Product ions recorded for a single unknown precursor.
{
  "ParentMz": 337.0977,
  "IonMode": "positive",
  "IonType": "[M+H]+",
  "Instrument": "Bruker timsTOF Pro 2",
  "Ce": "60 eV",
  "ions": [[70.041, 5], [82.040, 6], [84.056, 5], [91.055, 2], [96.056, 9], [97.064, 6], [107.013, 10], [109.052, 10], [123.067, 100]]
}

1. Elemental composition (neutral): C14H16N4O4S
2. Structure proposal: O=S(=O)(c1ccc2c(c1)OCCCO2)N1CCCn2ncnc21
